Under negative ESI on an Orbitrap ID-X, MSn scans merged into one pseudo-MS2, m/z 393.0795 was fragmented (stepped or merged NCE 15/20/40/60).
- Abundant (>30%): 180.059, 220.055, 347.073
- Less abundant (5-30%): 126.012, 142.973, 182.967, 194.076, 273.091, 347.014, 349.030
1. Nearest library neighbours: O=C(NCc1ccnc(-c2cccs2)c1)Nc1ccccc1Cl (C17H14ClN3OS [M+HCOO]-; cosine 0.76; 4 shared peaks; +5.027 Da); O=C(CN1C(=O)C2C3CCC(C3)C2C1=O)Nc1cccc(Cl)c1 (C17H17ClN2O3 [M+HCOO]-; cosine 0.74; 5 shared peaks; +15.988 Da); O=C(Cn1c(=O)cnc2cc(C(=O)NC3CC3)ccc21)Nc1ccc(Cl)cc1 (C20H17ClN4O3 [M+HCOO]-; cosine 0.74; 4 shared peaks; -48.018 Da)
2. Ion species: [M+HCOO]-
3. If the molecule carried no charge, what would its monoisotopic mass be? 348.0812
4. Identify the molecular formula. C16H17ClN4OS
5. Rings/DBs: 10
6. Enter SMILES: O=C(CSc1ccc(N2CCCC2)nn1)Nc1ccc(Cl)cc1
7. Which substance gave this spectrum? N~1~-(4-CHLOROPHENYL)-2-{[6-(1-PYRROLIDINYL)-3-PYRIDAZINYL]SULFANYL}ACETAMIDE
